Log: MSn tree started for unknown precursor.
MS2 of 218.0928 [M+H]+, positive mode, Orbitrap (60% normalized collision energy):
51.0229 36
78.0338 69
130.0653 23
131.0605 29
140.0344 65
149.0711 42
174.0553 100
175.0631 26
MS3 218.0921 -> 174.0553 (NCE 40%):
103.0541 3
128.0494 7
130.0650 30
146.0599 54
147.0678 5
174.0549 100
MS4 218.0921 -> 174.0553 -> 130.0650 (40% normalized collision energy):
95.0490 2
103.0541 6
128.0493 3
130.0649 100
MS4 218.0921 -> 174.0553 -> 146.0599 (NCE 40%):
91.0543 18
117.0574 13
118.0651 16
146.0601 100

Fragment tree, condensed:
C11H12N3O2+ -(CH4N2)-> C10H8NO2+ -(CO2)-> C9H8N+
C11H12N3O2+ -(CH4N2)-> C10H8NO2+ -(CO)-> C9H8NO+
Formula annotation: C11H11N3O2. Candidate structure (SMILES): Cc1cc(C)n(-c2ccc(C(=O)O)cn2)n1.
